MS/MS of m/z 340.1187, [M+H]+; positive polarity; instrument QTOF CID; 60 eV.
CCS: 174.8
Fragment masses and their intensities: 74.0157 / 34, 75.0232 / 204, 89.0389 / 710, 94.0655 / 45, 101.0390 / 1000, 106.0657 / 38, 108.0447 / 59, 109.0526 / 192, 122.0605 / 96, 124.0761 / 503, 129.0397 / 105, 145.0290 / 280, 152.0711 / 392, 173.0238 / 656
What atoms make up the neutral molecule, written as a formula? C19H17NO5. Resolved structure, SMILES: COc1ccc(N(C)C(=O)c2cc3ccccc3oc2=O)cc1OC.
